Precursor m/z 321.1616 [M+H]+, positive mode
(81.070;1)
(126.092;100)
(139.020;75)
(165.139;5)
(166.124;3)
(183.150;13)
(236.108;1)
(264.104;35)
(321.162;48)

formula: C17H21FN2O3
fragments: 264.104 C14H15FNO3+; 139.020 C7H4FO2+; 126.092 C7H12NO+
smiles: O=C(NC1CCCC(C(=O)NC2CC2)C1)c1cc(F)ccc1O
instrument: Bruker timsTOF Pro 2
collision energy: 20 eV
ccs: 174.2
